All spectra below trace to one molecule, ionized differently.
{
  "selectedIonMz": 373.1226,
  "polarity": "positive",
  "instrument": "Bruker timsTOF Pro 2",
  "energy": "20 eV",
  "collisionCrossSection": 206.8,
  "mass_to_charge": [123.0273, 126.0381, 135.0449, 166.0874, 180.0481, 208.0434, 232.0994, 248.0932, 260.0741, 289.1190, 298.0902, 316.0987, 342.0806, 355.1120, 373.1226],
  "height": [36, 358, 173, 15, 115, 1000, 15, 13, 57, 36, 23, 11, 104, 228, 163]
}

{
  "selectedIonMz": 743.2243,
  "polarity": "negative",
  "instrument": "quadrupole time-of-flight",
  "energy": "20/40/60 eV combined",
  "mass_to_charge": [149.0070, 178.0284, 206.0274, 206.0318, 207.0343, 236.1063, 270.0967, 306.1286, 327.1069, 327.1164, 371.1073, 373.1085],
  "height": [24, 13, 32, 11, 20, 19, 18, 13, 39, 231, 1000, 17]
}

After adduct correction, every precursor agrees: 372.1153 from 373.1226 as [M+H]+, 372.1158 from 743.2243 as [2M-H]-.
1. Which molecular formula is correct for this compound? C19H20N2O4S
2. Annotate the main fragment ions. from the [M+H]+ precursor, 355.1120 C19H19N2O3S+, 208.0434 C10H10NO2S+, 180.0481 C9H10NOS+, 135.0449 C8H7O2+, 126.0381 C6H8NS+
3. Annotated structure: CN(Cc1ccc(C(=O)O)cc1)C(=O)C1CC(=O)N(C)C1c1cccs1
